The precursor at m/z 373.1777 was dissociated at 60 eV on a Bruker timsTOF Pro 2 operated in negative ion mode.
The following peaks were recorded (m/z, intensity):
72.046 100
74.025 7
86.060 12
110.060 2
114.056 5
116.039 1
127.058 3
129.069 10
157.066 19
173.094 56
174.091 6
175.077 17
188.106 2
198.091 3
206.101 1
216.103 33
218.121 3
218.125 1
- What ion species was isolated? [M-H]-
- Theoretical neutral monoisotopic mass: 374.1842
- State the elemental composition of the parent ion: C20H25N2O5-
- What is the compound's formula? C20H26N2O5
- Functional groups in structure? carboxylic acid; amide; benzene ring; morpholine
- Identify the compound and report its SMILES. CC(=O)N(CC(=O)O)CC1CN(C(=O)CC2CCc3ccccc32)CCO1
- Compound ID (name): 2-[N-({4-[2-(2,3-dihydro-1H-inden-1-yl)acetyl]morpholin-2-yl}methyl)acetamido]acetic acid
